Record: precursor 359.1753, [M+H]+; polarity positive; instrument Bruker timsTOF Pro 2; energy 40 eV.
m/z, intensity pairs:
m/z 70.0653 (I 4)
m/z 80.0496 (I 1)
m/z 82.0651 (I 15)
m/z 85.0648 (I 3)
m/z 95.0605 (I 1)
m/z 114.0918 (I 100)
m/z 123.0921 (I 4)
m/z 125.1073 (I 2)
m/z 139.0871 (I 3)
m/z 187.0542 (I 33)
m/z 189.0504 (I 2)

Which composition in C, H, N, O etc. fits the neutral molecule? C15H26N4O4S
Proposed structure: CCn1nc(C)c(S(=O)(=O)N2CCCC2(COC)C(=O)NC)c1C
